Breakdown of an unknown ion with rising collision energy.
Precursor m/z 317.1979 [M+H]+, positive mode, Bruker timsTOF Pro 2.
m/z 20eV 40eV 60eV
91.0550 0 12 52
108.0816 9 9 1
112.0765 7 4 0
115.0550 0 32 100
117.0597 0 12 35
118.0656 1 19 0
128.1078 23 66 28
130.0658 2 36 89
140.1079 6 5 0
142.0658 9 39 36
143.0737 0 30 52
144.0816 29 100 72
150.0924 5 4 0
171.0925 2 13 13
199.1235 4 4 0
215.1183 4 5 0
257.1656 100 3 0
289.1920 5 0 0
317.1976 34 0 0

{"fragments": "128.1078 C7H14NO+; 91.0550 C7H7+", "formula": "C17H24N4O2", "smiles": "O(C)Cc1ccccc1-n1cc(CN2CC(C)OC(C)C2)nn1"}
